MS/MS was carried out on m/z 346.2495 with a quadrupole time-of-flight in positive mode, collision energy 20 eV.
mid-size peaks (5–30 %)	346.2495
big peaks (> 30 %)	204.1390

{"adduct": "[M+H]+", "formula": "C20H31N3O2", "smiles": "C1COCCN1CC(NCC(=O)NC1CCCC1)c1ccc(C)cc1"}
